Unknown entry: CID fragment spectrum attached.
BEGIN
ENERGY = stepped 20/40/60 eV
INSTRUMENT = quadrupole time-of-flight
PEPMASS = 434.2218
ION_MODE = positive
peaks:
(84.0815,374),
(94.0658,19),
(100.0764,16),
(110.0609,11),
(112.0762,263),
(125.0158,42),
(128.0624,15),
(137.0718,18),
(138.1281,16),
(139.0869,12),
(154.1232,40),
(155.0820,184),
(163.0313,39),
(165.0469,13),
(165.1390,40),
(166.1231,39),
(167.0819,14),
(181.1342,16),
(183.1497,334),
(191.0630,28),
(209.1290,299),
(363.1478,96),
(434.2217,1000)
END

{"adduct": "[M+H]+", "formula": "C23H32ClN3O3", "smiles": "O=C(NCC1CC1)C1CCCN(C(=O)NCC2(c3cccc(Cl)c3)CCOCC2)C1"}
